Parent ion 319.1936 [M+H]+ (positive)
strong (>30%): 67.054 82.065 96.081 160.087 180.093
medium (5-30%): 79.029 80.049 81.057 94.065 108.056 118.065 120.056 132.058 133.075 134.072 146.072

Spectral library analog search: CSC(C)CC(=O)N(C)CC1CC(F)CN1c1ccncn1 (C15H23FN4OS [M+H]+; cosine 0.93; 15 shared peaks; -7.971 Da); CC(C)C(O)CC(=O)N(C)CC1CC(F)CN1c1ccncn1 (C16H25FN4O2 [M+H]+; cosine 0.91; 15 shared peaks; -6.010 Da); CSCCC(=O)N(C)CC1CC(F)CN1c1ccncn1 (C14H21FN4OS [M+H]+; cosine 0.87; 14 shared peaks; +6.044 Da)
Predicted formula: C17H23FN4O
Exercise: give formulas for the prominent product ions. 180.093 C9H11FN3+, 160.087 C9H10N3+, 133.075 C8H9N2+, 96.081 C6H10N+, 94.065 C6H8N+, 82.065 C5H8N+, 80.049 C5H6N+, 67.054 C5H7+
Precursor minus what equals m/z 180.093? C8H13NO
Can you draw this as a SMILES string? CN(CC1CC(F)CN1c1ccncn1)C(=O)CC1C=CCC1
Instrument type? Bruker timsTOF Pro 2
CE: 60 eV
CCS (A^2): 180.0
